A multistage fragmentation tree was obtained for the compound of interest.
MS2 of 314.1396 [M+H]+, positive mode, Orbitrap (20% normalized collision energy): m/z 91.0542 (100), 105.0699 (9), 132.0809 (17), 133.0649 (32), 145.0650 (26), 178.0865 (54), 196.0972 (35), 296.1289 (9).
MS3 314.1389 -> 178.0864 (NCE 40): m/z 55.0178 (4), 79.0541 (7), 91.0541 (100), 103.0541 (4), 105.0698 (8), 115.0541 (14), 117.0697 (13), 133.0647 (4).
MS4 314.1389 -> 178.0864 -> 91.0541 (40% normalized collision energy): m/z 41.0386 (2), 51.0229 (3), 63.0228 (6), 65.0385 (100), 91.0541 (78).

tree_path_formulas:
C18H20NO4+ -(C8H8O2)-> C10H12NO2+ -(C3H5NO2)-> C7H7+
What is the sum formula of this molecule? C18H19NO4. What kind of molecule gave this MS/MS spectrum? Phenylpropanoic acids. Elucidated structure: O=C(O)C(Cc1ccccc1)CN(O)C(=O)Cc1ccccc1. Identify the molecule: CPA inhibitor.
